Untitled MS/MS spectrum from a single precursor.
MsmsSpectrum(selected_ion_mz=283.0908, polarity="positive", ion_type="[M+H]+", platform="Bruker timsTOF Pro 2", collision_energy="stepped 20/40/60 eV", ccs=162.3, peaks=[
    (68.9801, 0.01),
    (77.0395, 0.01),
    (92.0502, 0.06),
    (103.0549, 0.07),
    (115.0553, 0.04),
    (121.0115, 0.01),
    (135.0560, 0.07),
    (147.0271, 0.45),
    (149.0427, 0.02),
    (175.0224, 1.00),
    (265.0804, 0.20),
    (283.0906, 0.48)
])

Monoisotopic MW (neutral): 282.0827. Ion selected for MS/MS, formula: C16H15N2OS+. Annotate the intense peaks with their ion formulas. 265.0804 C16H13N2S+; 175.0224 C10H7OS+; 147.0271 C9H7S+; 135.0560 C7H7N2O+; 92.0502 C6H6N+. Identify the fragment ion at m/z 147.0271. C9H7S+. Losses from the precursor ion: H2O (water) to 265.0804. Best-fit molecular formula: C16H14N2OS. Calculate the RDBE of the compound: 11. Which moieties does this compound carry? amide; benzene ring; pyridine; thiophene. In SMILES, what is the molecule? Cc1cccnc1NC(=O)c1sc2ccccc2c1C. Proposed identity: 3-methyl-N-(3-methylpyridin-2-yl)-1-benzothiophene-2-carboxamide.
